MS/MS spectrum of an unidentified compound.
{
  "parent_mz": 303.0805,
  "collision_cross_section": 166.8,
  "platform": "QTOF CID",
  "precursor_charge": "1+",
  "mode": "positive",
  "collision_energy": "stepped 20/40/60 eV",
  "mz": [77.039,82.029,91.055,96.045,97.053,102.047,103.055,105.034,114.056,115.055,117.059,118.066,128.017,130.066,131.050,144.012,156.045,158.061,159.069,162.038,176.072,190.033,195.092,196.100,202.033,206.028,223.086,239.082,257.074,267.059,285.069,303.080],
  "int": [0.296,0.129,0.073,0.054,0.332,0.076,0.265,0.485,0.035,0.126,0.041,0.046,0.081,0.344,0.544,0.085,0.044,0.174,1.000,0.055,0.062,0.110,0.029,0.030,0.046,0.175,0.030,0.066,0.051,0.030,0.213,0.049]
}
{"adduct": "[M+H]+", "neutral_mass": "302.0725", "precursor_ion": "C15H15N2O3S+", "fragments": "285.069 C15H13N2O2S+; 206.028 C10H8NO2S+; 159.069 C10H9NO+; 158.061 C10H8NO+; 130.066 C9H8N+; 97.053 C5H7NO+; 82.029 C4H4NO+; 77.039 C6H5+", "neutral_losses": "H2O (water) to 285.069", "diagnostic_ions": "77.039 = phenyl", "formula": "C15H14N2O3S", "rdbe": "10", "groups": "benzene ring", "smiles": "c1(CS(=O)Cc2cc(-c3ccccc3)on2)cc(C)on1"}
